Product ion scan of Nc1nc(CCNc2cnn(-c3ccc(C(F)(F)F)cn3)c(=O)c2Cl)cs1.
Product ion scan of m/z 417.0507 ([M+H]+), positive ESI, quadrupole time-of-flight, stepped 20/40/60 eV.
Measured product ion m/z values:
85.0113 (6), 85.9799 (3), 113.9986 (5), 115.0330 (39), 127.0329 (32), 146.0216 (23), 163.0478 (3), 164.0311 (3), 188.0438 (4), 189.0275 (28), 219.0341 (4), 229.0315 (3), 239.0527 (3), 267.0495 (7), 303.0261 (50), 417.0513 (100)
